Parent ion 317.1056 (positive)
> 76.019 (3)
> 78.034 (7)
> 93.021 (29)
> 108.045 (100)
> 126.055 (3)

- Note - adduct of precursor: [M+H]+
- From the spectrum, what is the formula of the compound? C17H17ClN2O2
- Major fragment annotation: 108.045 C6H6NO+; 78.034 C5H4N+; 76.019 C5H2N+
- Record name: 7-chloro-1-(4-methoxypyridine-2-carbonyl)-2,3,4,5-tetrahydro-1H-1-benzazepine
- Report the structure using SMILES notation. COc1ccnc(C(=O)N2CCCCc3cc(Cl)ccc32)c1
- Instrument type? Bruker timsTOF Pro 2
- Energy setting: 60 eV
- Collision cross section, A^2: 169.3
